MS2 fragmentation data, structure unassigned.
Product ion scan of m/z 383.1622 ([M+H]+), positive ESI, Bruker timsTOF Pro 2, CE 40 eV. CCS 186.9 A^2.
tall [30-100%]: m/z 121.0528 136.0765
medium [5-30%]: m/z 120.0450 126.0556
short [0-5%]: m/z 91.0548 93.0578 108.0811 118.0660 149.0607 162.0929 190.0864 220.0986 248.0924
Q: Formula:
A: C21H22N2O5
Q: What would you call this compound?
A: 4-(8-hydroxy-2,3,4,5-tetrahydro-1,4-benzoxazepine-4-carbonyl)-1-(2-methoxyphenyl)pyrrolidin-2-one
Q: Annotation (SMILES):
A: COc1ccccc1N1CC(C(=O)N2CCOc3cc(O)ccc3C2)CC1=O
